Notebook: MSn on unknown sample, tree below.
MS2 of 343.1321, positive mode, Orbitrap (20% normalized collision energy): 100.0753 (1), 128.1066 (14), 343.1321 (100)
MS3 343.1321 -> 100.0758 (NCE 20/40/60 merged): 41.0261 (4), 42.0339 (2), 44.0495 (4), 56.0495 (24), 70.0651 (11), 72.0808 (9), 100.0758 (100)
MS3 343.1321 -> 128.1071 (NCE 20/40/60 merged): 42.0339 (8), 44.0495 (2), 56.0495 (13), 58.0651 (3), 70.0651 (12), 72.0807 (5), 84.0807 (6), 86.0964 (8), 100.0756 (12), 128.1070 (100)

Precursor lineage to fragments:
C15H23N2O5S+ -(C10H13NO4S)-> C5H10NO+
C15H23N2O5S+ -(C8H9NO4S)-> C7H14NO+
1. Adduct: [M+H]+
2. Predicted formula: C15H22N2O5S
3. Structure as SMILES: Cc1cc(C(=O)O)ccc1S(=O)(=O)NCCN1CCCOCC1
